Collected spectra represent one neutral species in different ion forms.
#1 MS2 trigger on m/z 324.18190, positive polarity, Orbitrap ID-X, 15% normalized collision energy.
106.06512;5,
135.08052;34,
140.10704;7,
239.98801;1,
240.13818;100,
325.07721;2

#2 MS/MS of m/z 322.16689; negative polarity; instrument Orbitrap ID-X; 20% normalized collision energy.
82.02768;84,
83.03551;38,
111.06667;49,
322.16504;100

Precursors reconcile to 323.1746 from 324.18190 as [M+H]+; 323.1742 from 322.16689 as [M-H]-.
{"formula": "C18H21N5O", "smiles": "CCOc1ccc(CNc2ccc(CNc3ncn[nH]3)cc2)cc1"}
